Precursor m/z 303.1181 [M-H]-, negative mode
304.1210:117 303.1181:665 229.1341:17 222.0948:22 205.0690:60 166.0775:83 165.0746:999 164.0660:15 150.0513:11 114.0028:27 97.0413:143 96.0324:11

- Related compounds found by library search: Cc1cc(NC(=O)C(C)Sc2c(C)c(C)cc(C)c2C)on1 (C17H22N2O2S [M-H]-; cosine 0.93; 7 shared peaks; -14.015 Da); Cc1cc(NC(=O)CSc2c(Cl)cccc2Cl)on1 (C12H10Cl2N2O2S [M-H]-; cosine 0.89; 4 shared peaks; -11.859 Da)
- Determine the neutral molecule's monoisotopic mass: 304.1245
- Which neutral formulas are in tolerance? C16H20N2O2S (+2.7 ppm), C12H20N2O7 (-5.5 ppm), C10H20ClF3N4O (-7.9 ppm); 43 CHNOPSFCl formulas within 10 ppm
- Which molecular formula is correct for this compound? C16H20N2O2S
- Product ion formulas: 205.0690 C12H13OS-; 165.0746 C10H13S-; 97.0413 C4H5N2O-
- Which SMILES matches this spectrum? Cc1cc(NC(=O)CSc2c(C)c(C)cc(C)c2C)on1
- Instrument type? Bruker timsTOF Pro 2
- Energy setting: stepped 20/40/60 eV
- CCS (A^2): 171.4
